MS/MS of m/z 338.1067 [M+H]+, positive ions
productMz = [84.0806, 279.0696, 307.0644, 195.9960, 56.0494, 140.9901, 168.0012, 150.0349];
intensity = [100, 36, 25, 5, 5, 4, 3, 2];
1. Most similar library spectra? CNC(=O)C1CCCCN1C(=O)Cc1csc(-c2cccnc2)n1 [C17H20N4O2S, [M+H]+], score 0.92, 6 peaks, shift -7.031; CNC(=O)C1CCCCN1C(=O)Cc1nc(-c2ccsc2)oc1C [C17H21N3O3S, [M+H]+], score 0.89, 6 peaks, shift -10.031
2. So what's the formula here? C16H17ClFN3O2
3. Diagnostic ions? 84.0806 = tetrahydropyridinium (piperidine type)
4. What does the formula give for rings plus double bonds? 9
5. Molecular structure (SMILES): CNC(=O)C1CCCCN1C(=O)c1[nH]c2ccc(F)cc2c1Cl
6. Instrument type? Orbitrap ID-X, MSn scans merged into one pseudo-MS2
7. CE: NCE 15/20/40/60 merged
